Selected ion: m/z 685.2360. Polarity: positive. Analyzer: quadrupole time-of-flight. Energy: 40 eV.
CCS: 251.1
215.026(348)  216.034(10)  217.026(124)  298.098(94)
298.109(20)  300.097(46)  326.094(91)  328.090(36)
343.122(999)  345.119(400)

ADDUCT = [2M+H]+
NEUTRAL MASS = 342.1135
FORMULA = C19H19ClN2O2
PRECURSOR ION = C38H39Cl2N4O4+
FRAGMENTS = 326.094 C19H17ClNO2+, 215.026 C13H8ClO+
SMILES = NC(=O)C1CCN(C(=O)c2cc(-c3ccccc3)ccc2Cl)CC1
